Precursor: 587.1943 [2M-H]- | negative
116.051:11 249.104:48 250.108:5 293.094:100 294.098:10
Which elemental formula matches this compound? C17H14N2O3. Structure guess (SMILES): O=C(O)c1cccc(CNC(=O)c2ccc3[nH]ccc3c2)c1. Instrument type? Bruker timsTOF Pro 2. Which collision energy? 20/40/60 eV combined. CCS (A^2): 233.1.
